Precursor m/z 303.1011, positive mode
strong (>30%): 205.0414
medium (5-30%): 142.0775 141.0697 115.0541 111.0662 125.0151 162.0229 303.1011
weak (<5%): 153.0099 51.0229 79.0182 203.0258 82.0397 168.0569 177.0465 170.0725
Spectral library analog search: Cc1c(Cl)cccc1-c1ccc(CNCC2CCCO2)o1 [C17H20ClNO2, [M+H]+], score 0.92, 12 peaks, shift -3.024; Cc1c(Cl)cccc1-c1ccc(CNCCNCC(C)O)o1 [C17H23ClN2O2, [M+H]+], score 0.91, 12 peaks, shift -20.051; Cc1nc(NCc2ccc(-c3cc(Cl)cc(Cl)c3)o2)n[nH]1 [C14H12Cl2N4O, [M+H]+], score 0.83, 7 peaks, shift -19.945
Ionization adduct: [M+H]+
Formula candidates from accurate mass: C7H17Cl2FN8 (+0.3 ppm), C15H15ClN4O (+1.3 ppm), C10H20F2N2O2S2 (+1.3 ppm), C11H20ClFO6 (+1.9 ppm), C11H16FN4O3P (-1.9 ppm); 28 CHNOPSFCl formulas within 5 ppm
Identify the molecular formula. C15H15ClN4O
Formula, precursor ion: C15H16ClN4O+
Fragmentation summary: 205.0414 C12H10ClO+, 142.0775 C11H10+, 141.0697 C11H9+
Determine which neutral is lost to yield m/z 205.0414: C3H6N4
Translate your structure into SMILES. Cc1nc(NCc2ccc(-c3cccc(Cl)c3C)o2)n[nH]1
Instrument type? Orbitrap ID-X, MSn scans merged into one pseudo-MS2
CE: merged NCE 15/20/40/60
